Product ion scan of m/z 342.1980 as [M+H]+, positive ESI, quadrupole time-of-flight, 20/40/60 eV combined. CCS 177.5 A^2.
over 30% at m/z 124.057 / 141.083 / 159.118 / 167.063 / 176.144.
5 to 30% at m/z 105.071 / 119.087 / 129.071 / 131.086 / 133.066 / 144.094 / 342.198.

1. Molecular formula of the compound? C20H24FN3O
2. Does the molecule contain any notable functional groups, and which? urea; benzene ring; pyridine; pyrrolidine; aryl fluoride
3. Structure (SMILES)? C1CCC(c2c(C)cccc2C)N1C(=O)NC(C)c1ncccc1F
4. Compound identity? 2-(2,6-dimethylphenyl)-N-[(1S)-1-(3-fluoropyridin-2-yl)ethyl]pyrrolidine-1-carboxamide
